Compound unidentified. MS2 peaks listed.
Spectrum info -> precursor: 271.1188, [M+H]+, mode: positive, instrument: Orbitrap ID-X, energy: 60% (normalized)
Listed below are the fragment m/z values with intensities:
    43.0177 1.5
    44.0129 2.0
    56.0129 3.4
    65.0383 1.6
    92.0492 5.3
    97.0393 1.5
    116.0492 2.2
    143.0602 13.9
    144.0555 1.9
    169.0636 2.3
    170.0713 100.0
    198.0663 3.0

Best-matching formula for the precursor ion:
C14H15N4O2+
Main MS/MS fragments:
170.0713 C10H8N3+; 143.0602 C9H7N2+; 92.0492 C6H6N+; 56.0129 C2H2NO+
What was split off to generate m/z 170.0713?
C4H7NO2
State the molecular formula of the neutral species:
C14H14N4O2
Predicted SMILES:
O=C(c1cccc(Nc2ncccn2)c1)N1CC(O)C1
